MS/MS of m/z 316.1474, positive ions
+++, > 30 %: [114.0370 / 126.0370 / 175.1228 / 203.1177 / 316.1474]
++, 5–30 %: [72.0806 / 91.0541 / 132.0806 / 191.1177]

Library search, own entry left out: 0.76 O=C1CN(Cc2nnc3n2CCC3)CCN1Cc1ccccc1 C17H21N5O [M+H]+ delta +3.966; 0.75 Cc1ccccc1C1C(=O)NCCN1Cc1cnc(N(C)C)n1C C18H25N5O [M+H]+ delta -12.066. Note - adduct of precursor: [M+H]+. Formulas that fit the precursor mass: C9H25N5O3S2 (+0.8 ppm), C17H21N3OS (-1.3 ppm), C11H20F3N3O4 (-1.5 ppm), C13H24ClF2NO3 (-3.7 ppm), C18H22NO2P (+4.2 ppm); 16 CHNOPSFCl formulas within 5 ppm. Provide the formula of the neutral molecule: C17H21N3OS. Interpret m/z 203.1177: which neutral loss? C5H7NS. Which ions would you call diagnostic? 91.0541 = benzyl/tropylium. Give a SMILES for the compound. Cc1nc(C)c(CN2CCN(Cc3ccccc3)C(=O)C2)s1. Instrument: Orbitrap ID-X. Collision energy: NCE 30%.
